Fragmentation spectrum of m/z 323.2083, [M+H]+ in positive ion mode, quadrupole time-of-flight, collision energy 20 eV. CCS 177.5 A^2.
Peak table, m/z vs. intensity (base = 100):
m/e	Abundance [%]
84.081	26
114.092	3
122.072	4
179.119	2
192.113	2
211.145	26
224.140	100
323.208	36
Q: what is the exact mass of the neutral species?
322.2005
Precursor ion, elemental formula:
C16H27N4O3+
MS2 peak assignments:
224.140 C11H18N3O2+, 211.145 C11H19N2O2+, 84.081 C5H10N+
What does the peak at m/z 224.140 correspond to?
C11H18N3O2+
Anyone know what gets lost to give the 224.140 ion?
C5H9NO
Which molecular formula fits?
C16H26N4O3
Number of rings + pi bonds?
6
Identify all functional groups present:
amide, methoxy, tertiary amine, pyrrolidine
Structural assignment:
CCCc1nc(CN2CC(OC)CC2C(=O)N2CCCC2)no1
